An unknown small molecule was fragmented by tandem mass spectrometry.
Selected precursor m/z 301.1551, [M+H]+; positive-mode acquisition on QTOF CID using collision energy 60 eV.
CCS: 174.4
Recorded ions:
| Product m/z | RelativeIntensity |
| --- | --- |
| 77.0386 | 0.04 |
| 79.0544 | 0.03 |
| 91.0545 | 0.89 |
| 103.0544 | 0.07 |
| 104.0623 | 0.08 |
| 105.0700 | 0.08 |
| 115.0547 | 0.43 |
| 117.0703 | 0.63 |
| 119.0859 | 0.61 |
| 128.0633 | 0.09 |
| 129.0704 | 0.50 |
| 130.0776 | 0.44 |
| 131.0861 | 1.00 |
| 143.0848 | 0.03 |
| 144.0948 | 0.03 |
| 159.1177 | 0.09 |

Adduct [M+H]+ -> M = 301.1551 - 1.0073 = 300.1478 Da
Formula: C17H20N2O3, +1.4 ppm, RDBE 9 (one of 33 candidates at 10 ppm).
Annotated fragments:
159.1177 C12H15+, loss of C5H6N2O3
131.0861 C10H11+, loss of C7H10N2O3
130.0776 C10H10+, loss of C7H11N2O3
129.0704 C10H9+, loss of C7H12N2O3
128.0633 C10H8+, loss of C7H13N2O3
119.0859 C9H11+, loss of C8H10N2O3
117.0703 C9H9+, loss of C8H12N2O3
115.0547 C9H7+, loss of C8H14N2O3
91.0545 C7H7+, loss of C10H14N2O3; benzyl/tropylium
On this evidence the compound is 2-{[3-(4-ethylphenyl)pyrrolidin-1-yl]methyl}-1,3-oxazole-4-carboxylic acid (C17H20N2O3), SMILES c1cc(C2CCN(Cc3nc(C(=O)O)co3)C2)ccc1CC.
